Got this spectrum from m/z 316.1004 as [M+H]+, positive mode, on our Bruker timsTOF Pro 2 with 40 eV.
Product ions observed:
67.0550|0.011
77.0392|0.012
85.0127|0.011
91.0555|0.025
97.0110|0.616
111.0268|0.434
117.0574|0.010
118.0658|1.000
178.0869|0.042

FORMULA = C17H17NO3S
SMILES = COC(=O)C1CN(C(=O)CCc2ccsc2)c2ccccc21
